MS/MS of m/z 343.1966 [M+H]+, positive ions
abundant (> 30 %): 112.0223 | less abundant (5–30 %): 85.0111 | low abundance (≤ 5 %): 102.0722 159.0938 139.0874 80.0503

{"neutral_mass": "342.1890", "candidate_formulas": "C16H27FN4OS (+1.1 ppm), C18H25F3N2O (-7.5 ppm), C18H30O4S (+8.3 ppm); 36 CHNOPSFCl formulas within 10 ppm", "formula": "C16H27FN4OS", "fragments": "102.0722 C5H9FN+", "smiles": "Cc1ncsc1CN1CC(F)CC1CN(C)C(=O)N(C)C(C)C", "instrument": "Bruker timsTOF Pro 2", "collision_energy": "60 eV", "ccs": "176.8"}
